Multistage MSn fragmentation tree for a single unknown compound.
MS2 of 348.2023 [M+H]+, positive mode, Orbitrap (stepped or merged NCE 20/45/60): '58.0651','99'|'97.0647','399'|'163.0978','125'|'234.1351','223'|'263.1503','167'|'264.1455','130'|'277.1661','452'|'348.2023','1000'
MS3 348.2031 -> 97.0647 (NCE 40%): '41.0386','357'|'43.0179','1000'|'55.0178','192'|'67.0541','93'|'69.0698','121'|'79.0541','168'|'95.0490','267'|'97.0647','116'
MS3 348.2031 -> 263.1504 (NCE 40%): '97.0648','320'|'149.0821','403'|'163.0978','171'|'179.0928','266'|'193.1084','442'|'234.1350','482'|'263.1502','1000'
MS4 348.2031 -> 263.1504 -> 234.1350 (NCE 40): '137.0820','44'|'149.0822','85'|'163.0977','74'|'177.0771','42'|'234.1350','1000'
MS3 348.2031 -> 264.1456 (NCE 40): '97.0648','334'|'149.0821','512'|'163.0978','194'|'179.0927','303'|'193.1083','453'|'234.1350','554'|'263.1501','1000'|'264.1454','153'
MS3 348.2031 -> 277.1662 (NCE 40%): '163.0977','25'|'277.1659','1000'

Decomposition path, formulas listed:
C17H26N5O3+ -(C11H17N5O2)-> C6H9O+
C17H26N5O3+ -(C4H7NO)-> C13H19N4O2+ -(HN2)-> C13H18N2O2+
C17H26N5O3+ -(C5H8O)-> C12H18N5O2+
C17H26N5O3+ -(C3H5NO)-> C14H21N4O2+
Q: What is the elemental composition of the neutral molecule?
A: C17H25N5O3
Q: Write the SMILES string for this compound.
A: C1COC2(CCCOC2)CN1c1cc(N2CCN(C)C(=O)C2)ncn1
